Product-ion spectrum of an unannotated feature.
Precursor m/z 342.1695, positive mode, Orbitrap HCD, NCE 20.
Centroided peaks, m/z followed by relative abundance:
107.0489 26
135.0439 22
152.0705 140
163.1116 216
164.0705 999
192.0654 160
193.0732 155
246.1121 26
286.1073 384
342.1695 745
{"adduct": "[M+H]+", "formula": "C20H23NO4", "groups": "amide; benzene ring", "smiles": "CCC(C)c1ccc(OCC(=O)Nc2ccc3c(c2)OCCO3)cc1"}
